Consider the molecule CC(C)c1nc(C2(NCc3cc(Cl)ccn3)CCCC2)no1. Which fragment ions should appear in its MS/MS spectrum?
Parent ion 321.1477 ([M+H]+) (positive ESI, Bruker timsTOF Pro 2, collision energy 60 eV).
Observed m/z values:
72.9845 4
82.0657 97
90.0345 29
92.0498 5
96.0813 4
99.0001 23
109.0764 5
114.0110 18
126.0110 100
127.0184 62
141.0219 6
143.0381 4
151.0185 7
164.0266 22
177.0349 7
192.0578 8
209.0848 8
